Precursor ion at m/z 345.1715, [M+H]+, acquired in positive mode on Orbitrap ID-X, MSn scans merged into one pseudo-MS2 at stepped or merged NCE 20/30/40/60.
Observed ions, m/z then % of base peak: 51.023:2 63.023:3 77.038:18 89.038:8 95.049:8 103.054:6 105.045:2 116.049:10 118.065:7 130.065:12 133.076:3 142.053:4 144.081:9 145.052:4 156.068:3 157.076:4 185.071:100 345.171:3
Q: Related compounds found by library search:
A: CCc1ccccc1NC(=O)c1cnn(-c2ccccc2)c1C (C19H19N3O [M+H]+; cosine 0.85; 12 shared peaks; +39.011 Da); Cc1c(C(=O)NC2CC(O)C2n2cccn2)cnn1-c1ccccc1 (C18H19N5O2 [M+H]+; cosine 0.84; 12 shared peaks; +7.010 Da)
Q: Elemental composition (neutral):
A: C21H20N4O
Q: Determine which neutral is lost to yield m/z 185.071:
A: C10H12N2
Q: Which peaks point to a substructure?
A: 130.065 = indolylmethyl (quinolinium); 77.038 = phenyl
Q: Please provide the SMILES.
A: Cc1cnn(-c2ccccc2)c1C(=O)NCCc1c[nH]c2ccccc12
